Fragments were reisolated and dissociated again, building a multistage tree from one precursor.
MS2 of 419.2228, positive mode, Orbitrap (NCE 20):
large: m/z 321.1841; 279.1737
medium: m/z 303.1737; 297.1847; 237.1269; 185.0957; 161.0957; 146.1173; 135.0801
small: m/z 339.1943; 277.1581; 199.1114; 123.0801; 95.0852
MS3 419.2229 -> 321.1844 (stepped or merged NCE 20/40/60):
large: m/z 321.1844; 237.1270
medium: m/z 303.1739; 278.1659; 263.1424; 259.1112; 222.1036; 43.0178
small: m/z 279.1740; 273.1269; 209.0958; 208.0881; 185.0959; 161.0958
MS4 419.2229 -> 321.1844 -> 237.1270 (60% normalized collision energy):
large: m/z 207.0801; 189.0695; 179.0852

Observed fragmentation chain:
C24H32FO5+ -(C2H7FO3)-> C22H25O2+ -(C5H8O)-> C17H17O+
Adduct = [M+H]+
Formula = C24H31FO5
Class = Pregnane steroids
Smiles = CC(=O)OC1(C(C)=O)CCC2C3CC(C)C4=CC(=O)C=CC4(C)C3(F)C(O)CC21C
Name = Fluorometholone acetate
